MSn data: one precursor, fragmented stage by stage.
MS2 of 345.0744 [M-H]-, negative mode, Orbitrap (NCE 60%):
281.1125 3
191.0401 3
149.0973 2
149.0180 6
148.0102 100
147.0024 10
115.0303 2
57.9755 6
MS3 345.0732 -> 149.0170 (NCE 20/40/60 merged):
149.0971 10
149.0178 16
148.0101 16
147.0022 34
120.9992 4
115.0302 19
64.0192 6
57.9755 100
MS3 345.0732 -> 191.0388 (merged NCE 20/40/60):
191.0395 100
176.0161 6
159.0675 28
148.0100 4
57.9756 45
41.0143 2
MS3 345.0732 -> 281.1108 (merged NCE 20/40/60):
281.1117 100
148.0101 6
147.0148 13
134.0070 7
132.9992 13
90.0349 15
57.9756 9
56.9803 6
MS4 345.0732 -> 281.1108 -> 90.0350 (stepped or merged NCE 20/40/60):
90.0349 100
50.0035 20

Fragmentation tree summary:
C17H17N2O2S2- -(C10H12O2S)-> C7H5N2S-
1. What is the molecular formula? C17H18N2O2S2
2. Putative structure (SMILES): Cc1cc(C)c(C)c(S(=O)(=O)Nc2ccc3ncsc3c2)c1C
